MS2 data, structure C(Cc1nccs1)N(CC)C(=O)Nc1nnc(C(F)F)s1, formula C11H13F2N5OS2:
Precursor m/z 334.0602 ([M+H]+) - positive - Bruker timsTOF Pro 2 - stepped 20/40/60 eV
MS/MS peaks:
STRONG, > 30 % | 100.022, 157.080 [C7H13N2S+], 177.989 [C4H2F2N3OS+]
MEDIUM, 5–30 % | 85.970, 112.022 [C5H6NS+], 157.982 [C4HFN3OS+], 183.059 [C8H11N2OS+]
WEAK, ≤ 5 % | 101.981 [C3HFNS+]
CCS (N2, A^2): 172.5
